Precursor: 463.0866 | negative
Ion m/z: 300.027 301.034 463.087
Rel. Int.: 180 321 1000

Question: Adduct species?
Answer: [M-H]-
Question: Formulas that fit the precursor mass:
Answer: C14H16F4N10S2 (+0.4 ppm), C21H22ClF4O3P (+1.6 ppm), C17H21F5O7S (+2.3 ppm), C21H20O12 (-3.4 ppm); 203 CHNOPSFCl formulas within 5 ppm
Question: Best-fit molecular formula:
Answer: C21H20O12
Question: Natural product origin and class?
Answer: Shikimates and Phenylpropanoids > Flavonoids > Flavonols
Question: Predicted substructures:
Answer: phenol, alcohol, glycoside, benzene ring
Question: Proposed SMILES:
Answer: c12c(O)cc(O)cc1oc(-c1ccc(O)c(O)c1)c(OC1OC(CO)C(O)C(O)C1O)c2=O
Question: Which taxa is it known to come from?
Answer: Hypericum perforatum, Malus pumila, Malus domestica, Crataegus monogyna, among others
Question: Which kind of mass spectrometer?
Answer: Orbitrap ID-X
Question: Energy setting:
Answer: NCE 20%
